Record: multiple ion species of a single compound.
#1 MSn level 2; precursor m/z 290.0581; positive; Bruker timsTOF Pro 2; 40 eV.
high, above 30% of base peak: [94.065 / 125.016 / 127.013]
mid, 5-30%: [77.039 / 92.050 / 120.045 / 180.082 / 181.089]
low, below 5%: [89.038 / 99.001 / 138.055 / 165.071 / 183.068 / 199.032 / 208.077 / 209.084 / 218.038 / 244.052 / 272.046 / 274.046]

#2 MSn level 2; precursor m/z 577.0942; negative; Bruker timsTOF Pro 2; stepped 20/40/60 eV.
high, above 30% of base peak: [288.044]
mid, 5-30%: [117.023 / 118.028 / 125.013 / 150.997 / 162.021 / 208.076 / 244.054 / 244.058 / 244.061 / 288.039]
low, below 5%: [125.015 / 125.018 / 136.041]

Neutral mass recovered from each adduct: 289.0508 from 290.0581 as [M+H]+; 289.0507 from 577.0942 as [2M-H]-.
FORMULA: C15H12ClNO3
FRAGMENTS: from the [2M-H]- precursor, 288.044 C15H11ClNO3-; 244.054 C14H11ClNO-; 208.076 C14H10NO-; 162.021 C8H4NO3-; 150.997 C8H4ClO-
SMILES: O=C(Cc1ccccc1Cl)Nc1cccc(C(=O)O)c1
